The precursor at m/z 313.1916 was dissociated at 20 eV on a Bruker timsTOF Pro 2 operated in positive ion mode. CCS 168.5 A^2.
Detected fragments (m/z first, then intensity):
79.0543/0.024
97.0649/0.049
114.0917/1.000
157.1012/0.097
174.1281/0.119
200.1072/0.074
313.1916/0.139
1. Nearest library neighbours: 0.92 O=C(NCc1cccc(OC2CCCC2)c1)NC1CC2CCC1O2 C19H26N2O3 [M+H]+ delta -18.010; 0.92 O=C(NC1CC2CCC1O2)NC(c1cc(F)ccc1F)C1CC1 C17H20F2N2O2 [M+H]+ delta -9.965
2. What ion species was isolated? [M+H]+
3. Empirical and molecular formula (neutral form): C19H24N2O2
4. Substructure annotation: urea; benzene ring
5. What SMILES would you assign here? O=C(NCC1CC12CCc1ccccc12)NC1CC2CCC1O2
